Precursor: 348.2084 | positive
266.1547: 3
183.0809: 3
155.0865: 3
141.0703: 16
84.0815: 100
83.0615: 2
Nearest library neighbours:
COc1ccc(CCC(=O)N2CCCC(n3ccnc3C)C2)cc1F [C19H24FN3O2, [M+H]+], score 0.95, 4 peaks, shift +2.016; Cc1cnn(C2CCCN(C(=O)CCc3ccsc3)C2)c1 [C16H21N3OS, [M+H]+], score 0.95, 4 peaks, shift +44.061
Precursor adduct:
[M+H]+
Formula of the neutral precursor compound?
C22H25N3O
Fragmentation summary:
183.0809 C13H11O+, 141.0703 C11H9+, 84.0815 C5H10N+
What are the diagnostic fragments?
84.0815 = tetrahydropyridinium (piperidine type)
Name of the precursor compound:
1-[3-(2-methyl-1H-imidazol-1-yl)piperidin-1-yl]-3-(naphthalen-2-yl)propan-1-one
Which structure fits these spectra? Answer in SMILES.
Cc1nccn1C1CCCN(C(=O)CCc2ccc3ccccc3c2)C1
MS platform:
Bruker timsTOF Pro 2
CE:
40 eV
Collision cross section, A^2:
174.9
